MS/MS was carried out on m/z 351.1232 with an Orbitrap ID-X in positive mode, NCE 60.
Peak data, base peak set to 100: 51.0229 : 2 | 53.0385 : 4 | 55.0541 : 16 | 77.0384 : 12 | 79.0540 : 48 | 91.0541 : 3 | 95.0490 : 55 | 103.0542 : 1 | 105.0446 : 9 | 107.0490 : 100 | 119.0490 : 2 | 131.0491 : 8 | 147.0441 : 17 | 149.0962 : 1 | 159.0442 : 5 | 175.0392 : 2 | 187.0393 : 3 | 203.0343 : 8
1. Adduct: [M+H]+
2. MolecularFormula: C21H18O5
3. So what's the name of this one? 5-(4-Phenoxybutoxy)psoralen
4. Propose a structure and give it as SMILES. C(CCOc1ccccc1)COc1c2ccoc2cc2oc(=O)ccc12
